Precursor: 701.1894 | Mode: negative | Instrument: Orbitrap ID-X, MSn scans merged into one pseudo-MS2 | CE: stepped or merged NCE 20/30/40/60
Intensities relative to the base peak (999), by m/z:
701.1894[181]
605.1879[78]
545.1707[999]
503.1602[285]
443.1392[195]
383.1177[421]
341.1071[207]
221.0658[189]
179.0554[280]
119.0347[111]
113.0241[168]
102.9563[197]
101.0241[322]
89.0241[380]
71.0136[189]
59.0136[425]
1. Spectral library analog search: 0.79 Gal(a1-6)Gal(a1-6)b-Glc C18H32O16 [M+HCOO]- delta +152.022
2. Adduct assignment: [M+Cl]-
3. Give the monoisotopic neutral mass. 666.2219
4. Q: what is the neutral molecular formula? C24H42O21
5. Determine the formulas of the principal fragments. 545.1707 C20H33O17-, 503.1602 C18H31O16-, 383.1177 C14H23O12-, 341.1071 C12H21O11-, 179.0554 C6H11O6-, 101.0241 C4H5O3-, 89.0241 C3H5O3-, 59.0136 C2H3O2-
6. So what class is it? Organooxygen compounds / Carbohydrates and carbohydrate conjugates
7. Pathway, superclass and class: Carbohydrates / Saccharides / Polysaccharides
8. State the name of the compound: Isomaltotetraose
9. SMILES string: OCC1OC(OCC2OC(OCC3OC(OCC4OC(O)C(O)C(O)C4O)C(O)C(O)C3O)C(O)C(O)C2O)C(O)C(O)C1O
10. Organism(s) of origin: Lentinula edodes
